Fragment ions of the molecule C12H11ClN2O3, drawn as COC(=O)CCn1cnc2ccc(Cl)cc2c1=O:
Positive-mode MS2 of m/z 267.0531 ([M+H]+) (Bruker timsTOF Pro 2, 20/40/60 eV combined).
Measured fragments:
87.044 -> 15
90.034 -> 5
99.000 -> 7
100.018 -> 3
111.000 -> 7
126.011 -> 11
135.996 -> 6
138.011 -> 7
154.006 -> 7
163.006 -> 4
163.992 -> 13
181.017 -> 64
195.032 -> 6
235.027 -> 3
267.054 -> 100
CCS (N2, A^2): 156.1
